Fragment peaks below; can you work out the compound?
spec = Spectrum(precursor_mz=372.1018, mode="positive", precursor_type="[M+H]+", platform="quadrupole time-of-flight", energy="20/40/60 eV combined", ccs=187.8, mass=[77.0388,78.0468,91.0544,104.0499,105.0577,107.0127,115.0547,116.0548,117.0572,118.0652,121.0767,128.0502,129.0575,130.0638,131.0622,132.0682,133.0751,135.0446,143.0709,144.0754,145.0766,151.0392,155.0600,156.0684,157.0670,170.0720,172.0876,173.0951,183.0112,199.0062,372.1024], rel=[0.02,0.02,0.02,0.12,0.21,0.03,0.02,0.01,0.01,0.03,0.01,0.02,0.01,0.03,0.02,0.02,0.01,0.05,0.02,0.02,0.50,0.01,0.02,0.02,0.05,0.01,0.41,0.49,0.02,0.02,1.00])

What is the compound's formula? C18H17N3O4S
Annotated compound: N-[2-methyl-5-(1H-pyrazol-1-yl)phenyl]-2,3-dihydro-1,4-benzodioxine-6-sulfonamide
Identify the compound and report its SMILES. Cc1ccc(-n2cccn2)cc1NS(=O)(=O)c1ccc2c(c1)OCCO2
